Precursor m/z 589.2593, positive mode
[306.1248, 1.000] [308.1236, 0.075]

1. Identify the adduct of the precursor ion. [2M+Na]+
2. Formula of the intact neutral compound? C13H21N3O2S
3. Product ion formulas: 306.1248 C13H21N3NaO2S+
4. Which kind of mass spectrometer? Bruker timsTOF Pro 2
5. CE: 20/40/60 eV combined
6. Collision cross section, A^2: 251.4
